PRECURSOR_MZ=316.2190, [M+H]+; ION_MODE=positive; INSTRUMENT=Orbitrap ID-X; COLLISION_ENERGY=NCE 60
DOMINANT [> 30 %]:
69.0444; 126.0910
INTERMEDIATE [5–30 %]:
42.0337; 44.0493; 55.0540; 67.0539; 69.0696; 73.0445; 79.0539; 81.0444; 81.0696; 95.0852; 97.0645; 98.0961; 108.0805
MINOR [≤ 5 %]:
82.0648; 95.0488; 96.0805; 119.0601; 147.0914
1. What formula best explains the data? C16H27F2N3O
2. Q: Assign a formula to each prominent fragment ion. 126.0910 C7H12NO+; 108.0805 C7H10N+; 98.0961 C6H12N+; 97.0645 C6H9O+; 81.0696 C6H9+; 79.0539 C6H7+; 69.0444 C3H5N2+; 67.0539 C5H7+
3. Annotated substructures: alcohol; secondary amine; imidazole
4. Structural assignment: CCC(F)(F)C(C)(C)CNC1CC(Cn2ccnc2)CC1O
